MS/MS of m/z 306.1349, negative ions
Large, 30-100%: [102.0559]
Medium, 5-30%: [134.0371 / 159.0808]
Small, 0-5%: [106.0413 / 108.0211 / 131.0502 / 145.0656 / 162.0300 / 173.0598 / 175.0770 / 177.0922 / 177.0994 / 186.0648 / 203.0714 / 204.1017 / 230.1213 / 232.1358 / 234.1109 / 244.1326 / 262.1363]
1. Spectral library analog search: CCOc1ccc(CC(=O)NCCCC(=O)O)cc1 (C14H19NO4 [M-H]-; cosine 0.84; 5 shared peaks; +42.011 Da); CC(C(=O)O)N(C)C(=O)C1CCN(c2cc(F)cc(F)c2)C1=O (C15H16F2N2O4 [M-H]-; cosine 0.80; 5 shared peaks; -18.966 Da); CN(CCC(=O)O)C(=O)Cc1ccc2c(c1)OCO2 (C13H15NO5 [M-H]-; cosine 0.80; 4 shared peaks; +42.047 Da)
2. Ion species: [M-H]-
3. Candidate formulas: C16H21NO5 (+0.7 ppm), C17H22FNOS (+5.1 ppm), C11H22ClF4N3 (-5.4 ppm); 24 CHNOPSFCl formulas within 10 ppm
4. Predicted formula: C16H21NO5
5. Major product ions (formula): 244.1326 C15H18NO2-; 159.0808 C11H11O-; 145.0656 C10H9O-; 134.0371 C8H6O2-; 102.0559 C4H8NO2-
6. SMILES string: CCN(CC(=O)O)C(=O)CCc1ccc2c(c1)OCCCO2
7. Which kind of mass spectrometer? Bruker timsTOF Pro 2
8. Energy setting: 40 eV
9. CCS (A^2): 238.2
